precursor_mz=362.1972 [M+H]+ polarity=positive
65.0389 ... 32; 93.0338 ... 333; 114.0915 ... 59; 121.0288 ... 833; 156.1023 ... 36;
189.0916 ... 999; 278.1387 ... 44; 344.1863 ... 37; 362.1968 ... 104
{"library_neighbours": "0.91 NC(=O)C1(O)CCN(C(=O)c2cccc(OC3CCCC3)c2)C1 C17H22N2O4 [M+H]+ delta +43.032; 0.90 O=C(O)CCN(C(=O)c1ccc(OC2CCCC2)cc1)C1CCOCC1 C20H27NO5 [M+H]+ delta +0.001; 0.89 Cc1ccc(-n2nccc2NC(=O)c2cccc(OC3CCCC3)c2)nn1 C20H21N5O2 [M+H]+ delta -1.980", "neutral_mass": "361.1889", "formula": "C20H27NO5", "fragments": "189.0916 C12H13O2+; 121.0288 C7H5O2+; 93.0338 C6H5O+", "rdbe": "8", "groups": "carboxylic acid, amide, benzene ring", "smiles": "c1ccc(C(=O)N(CCC(=O)O)C2CCOCC2)cc1OC1CCCC1", "name": "3-{1-[3-(cyclopentyloxy)phenyl]-N-(oxan-4-yl)formamido}propanoic acid", "instrument": "Bruker timsTOF Pro 2", "collision_energy": "stepped 20/40/60 eV", "ccs": "191.9"}
